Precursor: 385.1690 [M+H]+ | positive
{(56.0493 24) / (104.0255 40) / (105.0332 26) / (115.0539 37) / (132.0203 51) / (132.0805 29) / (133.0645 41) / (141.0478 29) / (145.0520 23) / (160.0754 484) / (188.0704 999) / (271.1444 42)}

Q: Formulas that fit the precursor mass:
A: C20H24N4O2S (-0.7 ppm), C20H21F5N2 (-2.0 ppm), C17H22F2N4O4 (+2.1 ppm), C17H25FN4O3S (-3.7 ppm); 48 CHNOPSFCl formulas within 5 ppm
Q: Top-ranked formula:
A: C20H24N4O2S
Q: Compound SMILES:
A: Cc1csc(N2CCN(C(=O)c3ccc(C(=O)NC4CC4)cc3)CC2C)n1
Q: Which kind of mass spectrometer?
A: Orbitrap ID-X
Q: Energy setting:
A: NCE 45
